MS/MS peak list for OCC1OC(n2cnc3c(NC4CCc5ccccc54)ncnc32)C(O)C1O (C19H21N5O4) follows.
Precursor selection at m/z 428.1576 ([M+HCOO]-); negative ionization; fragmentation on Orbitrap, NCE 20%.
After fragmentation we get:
strong (>30%): 250.1089
medium (5-30%): 44.9980 382.1503
